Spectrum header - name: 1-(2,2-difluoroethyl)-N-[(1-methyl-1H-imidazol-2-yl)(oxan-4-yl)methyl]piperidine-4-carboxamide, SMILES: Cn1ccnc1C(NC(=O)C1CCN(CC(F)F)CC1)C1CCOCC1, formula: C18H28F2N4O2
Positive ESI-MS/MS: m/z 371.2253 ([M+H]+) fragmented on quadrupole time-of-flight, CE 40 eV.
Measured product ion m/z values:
peaks = [(149.108, 100), (179.118, 99), (176.089, 71, "C8H12F2NO+"), (161.108, 34), (148.094, 26, "C7H12F2N+"), (95.061, 8), (96.069, 8, "C5H8N2+"), (158.078, 6, "C8H10F2N+"), (151.124, 5), (147.092, 5), (120.065, 3), (83.061, 3, "C4H7N2+"), (159.091, 3, "C10H11N2+")]
